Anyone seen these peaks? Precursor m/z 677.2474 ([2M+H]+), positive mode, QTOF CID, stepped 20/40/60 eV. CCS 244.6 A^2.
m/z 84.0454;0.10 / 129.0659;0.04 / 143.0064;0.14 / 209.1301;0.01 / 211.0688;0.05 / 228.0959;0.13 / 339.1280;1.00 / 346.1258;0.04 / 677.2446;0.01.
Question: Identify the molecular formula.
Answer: C17H20ClFN2O2
Question: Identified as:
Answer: (2R)-N-{[1-(2-chloro-4-fluorophenyl)cyclopentyl]methyl}-5-oxopyrrolidine-2-carboxamide
Question: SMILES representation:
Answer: O=C1CCC(C(=O)NCC2(c3ccc(F)cc3Cl)CCCC2)N1
